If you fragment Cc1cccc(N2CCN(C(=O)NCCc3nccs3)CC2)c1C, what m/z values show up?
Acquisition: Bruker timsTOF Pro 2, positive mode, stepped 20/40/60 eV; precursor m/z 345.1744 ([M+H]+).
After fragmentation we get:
weak:
99.0140 [C4H5NS+] 131.0733 [C9H9N+] 146.0972 [C10H12N+]
medium:
132.0815 [C9H10N+] 133.0893 [C9H11N+] 148.1128 [C10H14N+] 217.1345 [C13H17N2O+] 345.1756 [C18H25N4OS+]
strong:
112.0222 [C5H6NS+] 155.0280 [C6H7N2OS+] 191.1551 [C12H19N2+]
Ion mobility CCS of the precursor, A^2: 190.3
